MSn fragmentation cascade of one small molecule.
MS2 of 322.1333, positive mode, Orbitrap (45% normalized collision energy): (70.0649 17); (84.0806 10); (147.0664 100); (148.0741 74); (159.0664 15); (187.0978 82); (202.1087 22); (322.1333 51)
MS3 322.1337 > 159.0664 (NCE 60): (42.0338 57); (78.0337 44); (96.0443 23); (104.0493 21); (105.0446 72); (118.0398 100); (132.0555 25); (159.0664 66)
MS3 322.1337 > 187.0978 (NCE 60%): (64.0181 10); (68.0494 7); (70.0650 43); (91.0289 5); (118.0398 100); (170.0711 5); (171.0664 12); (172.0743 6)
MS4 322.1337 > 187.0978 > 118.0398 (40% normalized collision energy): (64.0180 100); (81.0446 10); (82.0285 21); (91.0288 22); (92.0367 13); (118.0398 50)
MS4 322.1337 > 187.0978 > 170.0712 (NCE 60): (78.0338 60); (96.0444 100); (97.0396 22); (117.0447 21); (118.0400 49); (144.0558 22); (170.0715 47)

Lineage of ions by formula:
C14H20N5O2S+ -(C6H13NO2S)-> C8H7N4+
C14H20N5O2S+ -(C4H9NO2S)-> C10H11N4+ -(C4H7N)-> C6H4N3+
C14H20N5O2S+ -(C4H9NO2S)-> C10H11N4+ -(H3N)-> C10H8N3+
Name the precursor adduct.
[M+H]+
Anyone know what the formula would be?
C14H19N5O2S
Structure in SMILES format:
CN(C1CCN(c2ncnc3[nH]ccc23)C1)S(=O)(=O)C1CC1
